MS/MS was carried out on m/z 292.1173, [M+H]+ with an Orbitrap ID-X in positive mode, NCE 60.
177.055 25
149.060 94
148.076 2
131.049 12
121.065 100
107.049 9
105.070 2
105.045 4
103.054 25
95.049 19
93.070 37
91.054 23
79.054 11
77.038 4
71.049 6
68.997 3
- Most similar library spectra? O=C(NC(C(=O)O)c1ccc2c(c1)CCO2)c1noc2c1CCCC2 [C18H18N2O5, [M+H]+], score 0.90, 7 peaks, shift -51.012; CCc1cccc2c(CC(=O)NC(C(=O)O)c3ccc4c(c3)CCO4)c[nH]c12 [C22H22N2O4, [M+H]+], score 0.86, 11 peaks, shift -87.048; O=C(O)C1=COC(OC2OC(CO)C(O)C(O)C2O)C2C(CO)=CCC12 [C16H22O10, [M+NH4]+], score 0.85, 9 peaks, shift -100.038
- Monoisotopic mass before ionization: 291.1107
- Formula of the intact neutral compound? C15H17NO5
- Exercise: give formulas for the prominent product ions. 149.060 C9H9O2+, 121.065 C8H9O+, 93.070 C7H9+
- Present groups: carboxylic acid, amide, benzene ring
- Proposed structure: O=C(NC(C(=O)O)c1ccc2c(c1)CCO2)C1CCCO1
